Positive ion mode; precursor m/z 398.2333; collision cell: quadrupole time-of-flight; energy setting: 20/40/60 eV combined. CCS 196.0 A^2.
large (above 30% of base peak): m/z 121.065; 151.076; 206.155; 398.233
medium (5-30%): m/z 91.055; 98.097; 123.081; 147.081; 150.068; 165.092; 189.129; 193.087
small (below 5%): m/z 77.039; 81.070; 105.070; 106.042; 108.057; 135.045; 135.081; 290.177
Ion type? [M+H]+
Which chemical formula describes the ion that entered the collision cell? C24H32NO4+
Do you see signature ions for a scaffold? 91.055 = benzyl/tropylium
Chemical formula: C24H31NO4
How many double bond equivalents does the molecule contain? 10
Key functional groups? amide, methoxy, benzene ring
Deduced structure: COc1ccc(C2CCCCCN2C(=O)CCc2cc(OC)ccc2OC)cc1
